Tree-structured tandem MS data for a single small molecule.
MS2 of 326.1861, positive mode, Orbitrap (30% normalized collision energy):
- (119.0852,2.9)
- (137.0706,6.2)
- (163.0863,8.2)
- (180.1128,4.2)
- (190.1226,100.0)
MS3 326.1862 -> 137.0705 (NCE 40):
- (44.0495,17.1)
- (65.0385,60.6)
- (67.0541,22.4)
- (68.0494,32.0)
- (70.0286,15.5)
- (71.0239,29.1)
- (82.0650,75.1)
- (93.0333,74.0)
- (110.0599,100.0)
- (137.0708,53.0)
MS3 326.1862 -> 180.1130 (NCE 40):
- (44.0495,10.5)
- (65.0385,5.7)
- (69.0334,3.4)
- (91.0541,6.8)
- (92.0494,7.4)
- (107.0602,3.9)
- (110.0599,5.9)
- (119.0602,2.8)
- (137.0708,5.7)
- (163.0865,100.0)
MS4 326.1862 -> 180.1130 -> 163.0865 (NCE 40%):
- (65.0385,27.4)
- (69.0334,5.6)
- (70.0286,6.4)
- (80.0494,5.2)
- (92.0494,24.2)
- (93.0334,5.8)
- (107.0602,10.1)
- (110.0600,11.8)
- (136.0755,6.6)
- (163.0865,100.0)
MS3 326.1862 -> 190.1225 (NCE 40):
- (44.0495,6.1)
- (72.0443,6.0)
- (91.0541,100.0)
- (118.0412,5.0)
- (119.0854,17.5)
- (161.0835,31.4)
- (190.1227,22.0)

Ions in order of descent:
C19H24N3O2+ -(C12H15NO)-> C7H9N2O+
C19H24N3O2+ -(C10H10O)-> C9H14N3O+ -(H3N)-> C9H11N2O+
C19H24N3O2+ -(C7H8N2O)-> C12H16NO+
Which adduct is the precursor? [M+H]+. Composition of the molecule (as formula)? C19H23N3O2. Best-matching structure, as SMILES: CCC(C(=O)NCCn1cnc(C2CC2)cc1=O)c1ccccc1.
